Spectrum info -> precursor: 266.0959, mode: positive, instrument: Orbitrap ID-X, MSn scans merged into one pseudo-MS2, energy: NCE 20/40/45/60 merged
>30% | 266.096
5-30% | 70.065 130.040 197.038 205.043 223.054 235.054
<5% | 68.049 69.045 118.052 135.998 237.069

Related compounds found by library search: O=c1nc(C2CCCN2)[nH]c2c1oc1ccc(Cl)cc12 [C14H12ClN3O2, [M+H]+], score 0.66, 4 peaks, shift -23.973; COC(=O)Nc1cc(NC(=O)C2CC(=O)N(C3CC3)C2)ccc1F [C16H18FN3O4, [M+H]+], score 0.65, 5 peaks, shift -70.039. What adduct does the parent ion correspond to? [M+H]+. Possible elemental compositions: C12H15N3O2S (+0.5 ppm), C7H16ClN7S (+3.7 ppm), C9H16FN3O3S (-3.8 ppm), C9H13F2N3O4 (+4.6 ppm), C7H10F3N7O (-4.8 ppm); 11 CHNOPSFCl formulas within 5 ppm. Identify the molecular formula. C12H15N3O2S. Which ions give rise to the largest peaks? 237.069 C11H13N2O2S+; 235.054 C11H11N2O2S+; 223.054 C10H11N2O2S+; 205.043 C10H9N2OS+; 197.038 C8H9N2O2S+; 70.065 C4H8N+; 69.045 C3H5N2+. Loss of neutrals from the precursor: CH5N (methylamine) to 235.054. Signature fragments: 70.065 = pyrrolinium (proline/pyrrolidine immonium). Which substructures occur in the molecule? secondary amine, sulfonamide, benzene ring, pyrrolidine. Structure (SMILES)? CN(C1=NS(=O)(=O)c2ccccc21)C1CCNC1.
